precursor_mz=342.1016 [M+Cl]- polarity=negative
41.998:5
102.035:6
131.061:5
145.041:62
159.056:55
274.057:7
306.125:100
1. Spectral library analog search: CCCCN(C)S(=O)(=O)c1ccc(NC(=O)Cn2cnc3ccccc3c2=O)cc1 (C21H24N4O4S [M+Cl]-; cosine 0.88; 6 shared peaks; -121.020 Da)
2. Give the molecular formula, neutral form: C18H17N3O2
3. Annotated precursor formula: C18H17ClN3O2-
4. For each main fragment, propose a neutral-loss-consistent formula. 306.125 C18H16N3O2-; 159.056 C9H7N2O-; 145.041 C8H5N2O-
5. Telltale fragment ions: 41.998 = cyanate
6. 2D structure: Cc1ccc(C)c(NC(=O)Cn2cnc3ccccc3c2=O)c1
7. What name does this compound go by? N-(2,5-dimethylphenyl)-2-(4-oxo-3(4H)-quinazolinyl)acetamide
8. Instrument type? Orbitrap ID-X, MSn scans merged into one pseudo-MS2
9. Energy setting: stepped or merged NCE 15/20/40/60
